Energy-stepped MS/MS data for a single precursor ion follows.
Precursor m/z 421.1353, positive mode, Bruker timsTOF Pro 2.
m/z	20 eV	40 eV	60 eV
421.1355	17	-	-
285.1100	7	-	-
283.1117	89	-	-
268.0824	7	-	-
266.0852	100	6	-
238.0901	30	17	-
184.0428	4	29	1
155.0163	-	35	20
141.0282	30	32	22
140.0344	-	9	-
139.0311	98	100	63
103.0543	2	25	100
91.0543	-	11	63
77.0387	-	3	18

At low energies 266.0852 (C13H16NO3S+) dominates the spectrum; 103.0543 (C8H7+) does so at high energies.
What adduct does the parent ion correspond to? [M+H]+
Fragment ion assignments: 266.0852 C13H16NO3S+, 238.0901 C12H16NO2S+, 184.0428 C8H10NO2S+, 155.0163 C7H7O2S+, 139.0311 C8H8Cl+, 103.0543 C8H7+, 91.0543 C7H7+, 77.0387 C6H5+
Proposed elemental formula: C21H25ClN2O3S
Tentative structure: c1cc(Cl)ccc1C(C)NC(=O)C1CCN(S(=O)(=O)c2ccc(C)cc2)CC1
